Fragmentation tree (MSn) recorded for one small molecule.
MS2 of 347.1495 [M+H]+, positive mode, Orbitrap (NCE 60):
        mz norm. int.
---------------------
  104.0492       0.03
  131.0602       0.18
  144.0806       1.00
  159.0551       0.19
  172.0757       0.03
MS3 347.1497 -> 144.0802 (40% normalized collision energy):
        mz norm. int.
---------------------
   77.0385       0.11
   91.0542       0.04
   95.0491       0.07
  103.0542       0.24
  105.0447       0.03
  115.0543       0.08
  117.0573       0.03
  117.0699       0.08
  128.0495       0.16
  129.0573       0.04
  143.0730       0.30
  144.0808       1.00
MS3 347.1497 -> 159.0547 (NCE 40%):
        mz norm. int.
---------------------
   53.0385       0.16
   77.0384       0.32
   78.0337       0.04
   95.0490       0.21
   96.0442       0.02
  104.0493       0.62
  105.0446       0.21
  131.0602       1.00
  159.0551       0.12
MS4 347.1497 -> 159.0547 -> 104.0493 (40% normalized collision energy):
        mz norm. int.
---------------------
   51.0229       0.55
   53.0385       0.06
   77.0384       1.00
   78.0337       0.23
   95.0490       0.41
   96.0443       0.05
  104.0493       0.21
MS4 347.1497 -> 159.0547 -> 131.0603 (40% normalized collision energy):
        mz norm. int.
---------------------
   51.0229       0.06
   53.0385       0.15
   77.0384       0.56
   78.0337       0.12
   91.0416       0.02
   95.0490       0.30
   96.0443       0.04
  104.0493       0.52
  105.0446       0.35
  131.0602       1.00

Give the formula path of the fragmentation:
C20H19N4O2+ -(C10H9N3O2)-> C10H10N+
C20H19N4O2+ -(C11H12N2O)-> C9H7N2O+ -(C2HNO)-> C7H6N+
C20H19N4O2+ -(C11H12N2O)-> C9H7N2O+ -(CO)-> C8H7N2+
- Give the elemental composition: C20H18N4O2
- Structural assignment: Cn1cc(CC(=O)NCc2nccnc2-c2ccco2)c2ccccc21
